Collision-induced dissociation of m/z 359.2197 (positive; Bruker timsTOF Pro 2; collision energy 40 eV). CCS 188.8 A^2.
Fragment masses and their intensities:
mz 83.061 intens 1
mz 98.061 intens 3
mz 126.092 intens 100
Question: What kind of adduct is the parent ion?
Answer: [M+H]+
Question: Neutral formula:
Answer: C18H26N6O2
Question: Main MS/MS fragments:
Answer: 126.092 C7H12NO+
Question: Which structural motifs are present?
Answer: amide; tertiary amine; morpholine; imidazole; pyrazole
Question: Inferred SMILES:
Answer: C1CC1c1cc(C(=O)NCC2OCCN(CC)C2c2nccn2C)n[nH]1
